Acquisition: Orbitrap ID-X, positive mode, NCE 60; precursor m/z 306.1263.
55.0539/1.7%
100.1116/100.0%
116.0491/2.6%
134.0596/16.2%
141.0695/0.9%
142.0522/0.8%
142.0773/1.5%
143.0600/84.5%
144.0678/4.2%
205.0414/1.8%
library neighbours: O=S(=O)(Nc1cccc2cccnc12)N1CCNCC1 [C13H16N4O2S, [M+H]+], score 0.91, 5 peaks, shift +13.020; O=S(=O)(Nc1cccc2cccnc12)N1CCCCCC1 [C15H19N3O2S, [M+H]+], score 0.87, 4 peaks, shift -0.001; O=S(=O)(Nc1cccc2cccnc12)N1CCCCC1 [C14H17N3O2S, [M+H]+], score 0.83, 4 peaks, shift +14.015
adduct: [M+H]+
candidate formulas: C10H19F4N3OS (+1.7 ppm), C15H19N3O2S (-2.5 ppm), C16H20NO3P (+3.1 ppm), C10H22F2NO5P (-4.4 ppm), C11H22ClF2NO4 (-5.0 ppm); 22 CHNOPSFCl formulas within 5 ppm
formula: C15H19N3O2S
smiles: CC1CCN(S(=O)(=O)Nc2cccc3cccnc23)CC1
